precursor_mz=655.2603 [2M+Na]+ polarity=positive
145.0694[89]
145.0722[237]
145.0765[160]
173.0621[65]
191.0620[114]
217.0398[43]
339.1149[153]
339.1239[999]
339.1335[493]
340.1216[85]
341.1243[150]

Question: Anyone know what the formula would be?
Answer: C16H20N4OS
Question: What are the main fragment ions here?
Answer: 191.0620 C8H12N2NaS+
Question: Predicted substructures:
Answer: urea, pyridine, thiazole
Question: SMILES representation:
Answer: Cc1nc2c(s1)C(NC(=O)NCCc1ccccn1)CCC2
Question: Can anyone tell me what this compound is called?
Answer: 3-(2-methyl-4,5,6,7-tetrahydro-1,3-benzothiazol-7-yl)-1-[2-(pyridin-2-yl)ethyl]urea
Question: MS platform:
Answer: Bruker timsTOF Pro 2
Question: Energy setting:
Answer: 40 eV
Question: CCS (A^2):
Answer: 250.4
